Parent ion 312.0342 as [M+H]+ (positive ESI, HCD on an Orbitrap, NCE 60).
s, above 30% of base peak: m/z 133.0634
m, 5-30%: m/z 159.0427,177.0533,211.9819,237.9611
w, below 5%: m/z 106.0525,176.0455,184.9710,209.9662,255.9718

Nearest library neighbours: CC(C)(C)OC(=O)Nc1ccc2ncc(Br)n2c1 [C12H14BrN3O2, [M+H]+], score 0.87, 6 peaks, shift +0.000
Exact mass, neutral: 311.0269
Elemental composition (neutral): C12H14BrN3O2
Structural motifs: carbamate; benzene ring; pyrazole; aryl bromide
Structure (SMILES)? CC(C)(C)OC(=O)Nc1cc2cn[nH]c2cc1Br
